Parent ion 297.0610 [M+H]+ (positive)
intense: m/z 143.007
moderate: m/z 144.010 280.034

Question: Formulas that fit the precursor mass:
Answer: C9H8F4N4O3 (+1.6 ppm), C14H11ClF2N2O (+3.1 ppm), C7H14ClN6O3P (-5.5 ppm), C10H17Cl2F3O2 (-6.9 ppm); 57 CHNOPSFCl formulas within 10 ppm
Question: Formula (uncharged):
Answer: C14H11ClF2N2O
Question: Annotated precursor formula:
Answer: C14H12ClF2N2O+
Question: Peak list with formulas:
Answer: 280.034 C14H9ClF2NO+
Question: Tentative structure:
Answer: NC(=O)c1ccc(NCc2ccc(Cl)c(F)c2)cc1F
Question: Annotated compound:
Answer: 4-{[(4-chloro-3-fluorophenyl)methyl]amino}-2-fluorobenzamide
Question: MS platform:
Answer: Bruker timsTOF Pro 2
Question: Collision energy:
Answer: 40 eV
Question: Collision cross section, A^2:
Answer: 169.5
